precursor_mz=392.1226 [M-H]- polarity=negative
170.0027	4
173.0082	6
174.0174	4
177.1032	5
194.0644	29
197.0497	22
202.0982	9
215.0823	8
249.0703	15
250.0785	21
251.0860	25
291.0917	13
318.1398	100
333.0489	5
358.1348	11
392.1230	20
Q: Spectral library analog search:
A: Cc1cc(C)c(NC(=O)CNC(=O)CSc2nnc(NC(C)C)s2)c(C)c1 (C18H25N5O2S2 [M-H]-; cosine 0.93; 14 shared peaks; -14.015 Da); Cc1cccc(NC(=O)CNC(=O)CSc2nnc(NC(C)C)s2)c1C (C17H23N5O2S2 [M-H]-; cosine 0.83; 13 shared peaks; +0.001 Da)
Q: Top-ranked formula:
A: C17H23N5O2S2
Q: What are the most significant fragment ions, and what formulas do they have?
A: 333.0489 C14H13N4O2S2-; 251.0860 C12H15N2O2S-; 249.0703 C12H13N2O2S-; 177.1032 C10H13N2O-; 174.0174 C5H8N3S2-
Q: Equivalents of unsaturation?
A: 9
Q: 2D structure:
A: Cc1cccc(C)c1NC(=O)CNC(=O)CSc1nnc(NC(C)C)s1
Q: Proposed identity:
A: N-{[(2,6-dimethylphenyl)carbamoyl]methyl}-2-({5-[(propan-2-yl)amino]-1,3,4-thiadiazol-2-yl}sulfanyl)acetamide
Q: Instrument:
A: Bruker timsTOF Pro 2
Q: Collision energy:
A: 20 eV
Q: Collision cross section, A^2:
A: 189.1
